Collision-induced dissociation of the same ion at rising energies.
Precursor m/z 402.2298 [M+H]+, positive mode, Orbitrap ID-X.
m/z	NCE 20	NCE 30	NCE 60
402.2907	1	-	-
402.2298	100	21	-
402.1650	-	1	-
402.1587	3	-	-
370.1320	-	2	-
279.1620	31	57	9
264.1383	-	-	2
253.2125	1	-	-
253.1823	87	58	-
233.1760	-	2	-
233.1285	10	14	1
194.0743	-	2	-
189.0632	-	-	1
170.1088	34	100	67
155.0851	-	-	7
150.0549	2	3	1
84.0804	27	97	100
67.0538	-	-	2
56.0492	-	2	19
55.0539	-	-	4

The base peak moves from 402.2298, C21H29FN5O2+, at the lowest energy to 84.0804, C5H10N+, at the highest.
{"formula": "C21H28FN5O2", "smiles": "COc1cccc(NC(=O)N2CCCC(N(C)c3ncnc(C(C)C)c3F)C2)c1"}
